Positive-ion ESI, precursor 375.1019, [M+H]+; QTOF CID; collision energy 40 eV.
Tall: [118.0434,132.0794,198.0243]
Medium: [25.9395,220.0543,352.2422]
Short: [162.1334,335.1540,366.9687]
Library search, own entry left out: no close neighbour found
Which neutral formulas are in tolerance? C23H15FO4 (-2.2 ppm), C18H18N2O5S (+2.6 ppm), C8H19ClF4N6O2S (+8.4 ppm); 145 CHNOPSFCl formulas within 10 ppm
Assigned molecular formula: C18H18N2O5S
Q: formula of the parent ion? C18H19N2O5S+
Annotated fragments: 132.0794 C9H10N+
Suggested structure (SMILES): NS(=O)(=O)Cc1cccc(C(=O)N2Cc3ccccc3CC2C(=O)O)c1
